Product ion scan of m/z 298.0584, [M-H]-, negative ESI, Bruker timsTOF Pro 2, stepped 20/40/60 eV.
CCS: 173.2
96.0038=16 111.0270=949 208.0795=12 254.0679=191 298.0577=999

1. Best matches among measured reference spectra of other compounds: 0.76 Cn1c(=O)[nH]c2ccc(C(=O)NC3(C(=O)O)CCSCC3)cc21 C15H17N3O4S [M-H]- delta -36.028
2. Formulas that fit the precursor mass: C13H17NO3S2 (+2.3 ppm), C10H16ClF2N3OS (-4.7 ppm), C11H8F3N5O2 (+8.9 ppm); 43 CHNOPSFCl formulas within 10 ppm
3. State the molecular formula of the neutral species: C13H17NO3S2
4. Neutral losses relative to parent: CO2 (carbon dioxide) to 254.0679
5. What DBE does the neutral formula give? 6
6. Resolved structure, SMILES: c1cc(CC)sc1C(=O)NC1(C(=O)O)CCSCC1
